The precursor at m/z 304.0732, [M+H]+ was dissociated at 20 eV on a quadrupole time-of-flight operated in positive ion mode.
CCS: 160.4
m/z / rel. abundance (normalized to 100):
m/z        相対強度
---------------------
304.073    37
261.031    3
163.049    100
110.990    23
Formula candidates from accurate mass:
C12H12F3N3OS (+2.0 ppm), C9H20Cl2N3O2P (-3.6 ppm), C15H11F2N3S (+5.8 ppm), C14H11ClFN5 (-9.2 ppm), C11H14FN3O4S (-9.8 ppm); 56 CHNOPSFCl formulas within 10 ppm
Which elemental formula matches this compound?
C12H12F3N3OS
Ion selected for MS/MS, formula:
C12H13F3N3OS+
Enter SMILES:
CN(Cc1nccn1CC(F)(F)F)C(=O)c1cccs1
